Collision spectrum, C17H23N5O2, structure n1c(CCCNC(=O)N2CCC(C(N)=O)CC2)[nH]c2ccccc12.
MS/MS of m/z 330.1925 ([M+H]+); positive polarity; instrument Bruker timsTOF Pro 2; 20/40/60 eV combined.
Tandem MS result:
{"Mz": [202.098, 159.092, 129.103, 131.061, 112.076, 330.193, 132.068, 145.076, 84.081], "I": [100, 40, 18, 9, 8, 5, 4, 2, 2], "annotation": ["C11H12N3O+", "C10H11N2+", "C6H13N2O+", "C8H7N2+", "C6H10NO+", "C17H24N5O2+", "C8H8N2+", "C9H9N2+", "C5H10N+"]}
CCS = 179.7
